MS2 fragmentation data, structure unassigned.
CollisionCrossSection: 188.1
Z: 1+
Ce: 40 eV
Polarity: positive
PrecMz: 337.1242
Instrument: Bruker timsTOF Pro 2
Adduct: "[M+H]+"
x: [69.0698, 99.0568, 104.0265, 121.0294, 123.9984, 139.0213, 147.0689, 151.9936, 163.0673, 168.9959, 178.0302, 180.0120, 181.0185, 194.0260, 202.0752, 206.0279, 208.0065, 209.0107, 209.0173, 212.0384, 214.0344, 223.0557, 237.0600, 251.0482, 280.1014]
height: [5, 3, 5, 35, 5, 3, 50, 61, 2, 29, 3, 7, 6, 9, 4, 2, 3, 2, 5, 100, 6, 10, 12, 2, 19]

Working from [M+H]+: M = 337.1242 - 1.0073 = 336.1169 Da.
My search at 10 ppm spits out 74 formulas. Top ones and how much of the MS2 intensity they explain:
C13H21FN2O5S +4.2 ppm, 89%
C15H18FN4O2P +5.3 ppm, 90%
C16H20N2O4S +7.6 ppm, 92%
m/z 123.9984: C6H4OS+ (C16H20N2O4S); unassigned (C15H18FN4O2P).
Best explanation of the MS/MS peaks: C16H20N2O4S (+7.6 ppm, RDBE 8).
Observed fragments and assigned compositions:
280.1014 C14H18NO3S+, loss of C2H3NO
237.0600 C12H13O3S+, loss of C4H8N2O
212.0384 C9H10NO3S+, loss of C7H11NO
194.0260 C9H8NO2S+, loss of C7H13NO2
168.9959 C7H5O3S+, loss of C9H16N2O
151.9936 C7H4O2S+, loss of C9H17N2O2
147.0689 C9H9NO+, loss of C7H12NO3S
Interpreted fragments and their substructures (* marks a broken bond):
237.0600 *C(=O)c1ccc(S(=O)(=O)C2CCCC2)cc1
168.9959 *C(=O)c1ccc(S(*)(=O)=O)cc1
So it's O=C1CN(C(=O)c2ccc(S(=O)(=O)C3CCCC3)cc2)CCN1, which fits C16H20N2O4S.
